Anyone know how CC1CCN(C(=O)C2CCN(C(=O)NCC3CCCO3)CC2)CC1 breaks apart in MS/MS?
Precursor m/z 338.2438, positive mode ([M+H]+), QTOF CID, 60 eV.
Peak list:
strong (>30%): 83.0861 [C6H11+] 100.1126 [C6H14N+] 126.0924 [C7H12NO+] 194.1548 [C12H20NO+]
medium (5-30%): 84.0809 [C5H10N+] 98.0974 [C6H12N+] 112.0765 [C6H10NO+] 237.1598 [C13H21N2O2+]
CCS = 182.7
